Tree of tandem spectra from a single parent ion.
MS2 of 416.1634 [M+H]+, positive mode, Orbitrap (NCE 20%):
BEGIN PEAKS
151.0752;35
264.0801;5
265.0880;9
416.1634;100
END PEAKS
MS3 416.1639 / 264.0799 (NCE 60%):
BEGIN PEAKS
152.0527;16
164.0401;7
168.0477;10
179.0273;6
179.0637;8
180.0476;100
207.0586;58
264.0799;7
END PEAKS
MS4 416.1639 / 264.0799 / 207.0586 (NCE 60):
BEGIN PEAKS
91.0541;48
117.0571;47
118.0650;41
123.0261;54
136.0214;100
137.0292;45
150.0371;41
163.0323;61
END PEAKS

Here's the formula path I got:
C21H26N3O4S+, minus C9H12O2 gives C12H14N3O2S+, minus C2H3NO gives C10H11N2OS+
Suggest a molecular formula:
C21H25N3O4S
In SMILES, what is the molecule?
c1(SCc2cc(OC)cc(OC)c2)c(CCC)cnc2c1c(=O)n(C)c(=O)n2C
